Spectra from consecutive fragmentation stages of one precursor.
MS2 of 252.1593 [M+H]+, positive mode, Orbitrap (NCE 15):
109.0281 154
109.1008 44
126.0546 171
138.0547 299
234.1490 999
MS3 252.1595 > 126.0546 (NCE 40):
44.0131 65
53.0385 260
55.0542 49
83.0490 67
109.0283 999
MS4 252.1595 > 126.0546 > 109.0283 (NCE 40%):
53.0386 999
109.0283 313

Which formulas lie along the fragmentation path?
C14H22NO3+ -(C8H14O)-> C6H8NO2+ -(H3N)-> C6H5O2+
FORMULA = C14H21NO3
SMILES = Cc1ccc(C(=O)NCC2(O)CCCCCC2)o1
